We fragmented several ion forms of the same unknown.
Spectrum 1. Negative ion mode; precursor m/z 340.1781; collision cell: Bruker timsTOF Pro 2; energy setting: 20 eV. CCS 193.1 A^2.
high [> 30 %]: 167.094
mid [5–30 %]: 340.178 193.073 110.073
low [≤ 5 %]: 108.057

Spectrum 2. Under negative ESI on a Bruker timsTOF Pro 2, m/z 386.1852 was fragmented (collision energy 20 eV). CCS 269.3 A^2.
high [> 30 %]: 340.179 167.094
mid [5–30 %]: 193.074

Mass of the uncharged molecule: 341.1854 from 340.1781 as [M-H]-, 341.1870 from 386.1852 as [M+HCOO]-.
Formula	C18H23N5O2
Fragments	from the [M+HCOO]- precursor, 340.179 C18H22N5O2-; 193.074 C8H9N4O2-; 167.094 C7H11N4O-
Smiles	c1(C)cc(NC(=O)NC2CCCc3ccccc32)nn1CC(=O)NC
Name	N-methyl-2-[5-methyl-3-({[(1R)-1,2,3,4-tetrahydronaphthalen-1-yl]carbamoyl}amino)-1H-pyrazol-1-yl]acetamide
